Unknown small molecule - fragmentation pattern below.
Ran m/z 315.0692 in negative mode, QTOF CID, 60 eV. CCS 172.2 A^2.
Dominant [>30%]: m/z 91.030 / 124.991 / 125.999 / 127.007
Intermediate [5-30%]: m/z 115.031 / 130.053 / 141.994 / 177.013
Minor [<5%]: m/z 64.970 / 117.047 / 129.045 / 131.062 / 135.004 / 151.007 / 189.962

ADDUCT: [M-H]-
FORMULA: C12H17ClN4O2S
SMILES: CCNc1ncc(S(=O)(=O)NC(CC)CC#N)cc1Cl
